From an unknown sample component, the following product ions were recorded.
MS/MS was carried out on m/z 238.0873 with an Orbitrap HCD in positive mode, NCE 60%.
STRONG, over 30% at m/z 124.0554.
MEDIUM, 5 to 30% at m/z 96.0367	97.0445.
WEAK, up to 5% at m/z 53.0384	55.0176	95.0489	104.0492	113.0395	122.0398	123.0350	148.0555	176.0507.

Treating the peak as [M+H]+ leaves a neutral of 238.0873 - 1.0073 = 237.0800 Da.
For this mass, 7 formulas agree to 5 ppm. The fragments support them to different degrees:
C12H12FNO3 -0.4 ppm, 98%
C10H14F3NS +0.5 ppm, 86%
C7H13ClFN5O +3.2 ppm, 24%
C6H13FN5O2P +3.9 ppm, 98%
C15H11NO2 +4.4 ppm, 7%
Tie-break: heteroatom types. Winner C12H12FNO3 (-0.4 ppm, RDBE 7); runner-up C6H13FN5O2P needs more element kinds.
Formulas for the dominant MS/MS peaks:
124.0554 C7H7FN+, loss of C5H6O3
122.0398 C7H5FN+, loss of C5H8O3
97.0445 C6H6F+, loss of C6H7NO3
96.0367 C6H5F+, loss of C6H8NO3
55.0176 C3H3O+, loss of C9H10FNO2
Everything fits O=C(O)C1CCC(=O)N(c2cccc(F)c2)C1, a C12H12FNO3 molecule.
